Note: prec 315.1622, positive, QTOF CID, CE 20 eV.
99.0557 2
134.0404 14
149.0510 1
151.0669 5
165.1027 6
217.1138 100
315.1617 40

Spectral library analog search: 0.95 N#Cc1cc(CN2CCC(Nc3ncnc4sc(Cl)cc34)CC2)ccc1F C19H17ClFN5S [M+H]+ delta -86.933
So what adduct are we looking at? [M+H]+
Candidate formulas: C17H19FN4O (+2.0 ppm), C13H24F2O6 (+2.6 ppm), C17H27FS2 (+3.5 ppm), C13H27FO5S (-4.5 ppm), C12H26O9 (-8.8 ppm); 35 CHNOPSFCl formulas within 10 ppm
Which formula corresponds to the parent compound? C17H19FN4O
Which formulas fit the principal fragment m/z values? 217.1138 C13H14FN2+; 165.1027 C9H13N2O+; 134.0404 C8H5FN+
Substructures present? secondary amine, nitrile, benzene ring, pyrazole, aryl fluoride
Connectivity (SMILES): c1(F)cc(C#N)ccc1CNC1CCCC1Oc1cnn(C)c1
